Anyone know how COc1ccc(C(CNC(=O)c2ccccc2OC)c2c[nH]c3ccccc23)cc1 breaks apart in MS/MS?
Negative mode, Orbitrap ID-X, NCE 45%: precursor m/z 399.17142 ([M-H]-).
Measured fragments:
high (over 30%): 41.99795 [CNO-] 220.07596 [C15H10NO-]. mid (5 to 30%): 150.05519 [C8H8NO2-]. low (up to 5%): 116.04990 [C8H6N-] 221.08347 [C15H11NO-].
